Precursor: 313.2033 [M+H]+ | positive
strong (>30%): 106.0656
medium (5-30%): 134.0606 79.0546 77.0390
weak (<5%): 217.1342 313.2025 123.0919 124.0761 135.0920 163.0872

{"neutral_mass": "312.1950", "candidate_formulas": "C10H26ClFN8 (+2.3 ppm), C17H29ClN2O (-2.6 ppm), C18H24N4O (+3.2 ppm), C12H26F2N4O3 (-4.1 ppm), C8H22F2N10O (+4.5 ppm); 18 CHNOPSFCl formulas within 10 ppm", "formula": "C18H24N4O", "fragments": "134.0606 C8H8NO+, 106.0656 C7H8N+, 77.0390 C6H5+", "smiles": "n1cc(C2CCN(C(=O)c3cc(CC)ccn3)CC2)cn1CC", "instrument": "Bruker timsTOF Pro 2", "collision_energy": "40 eV", "ccs": "176.7"}
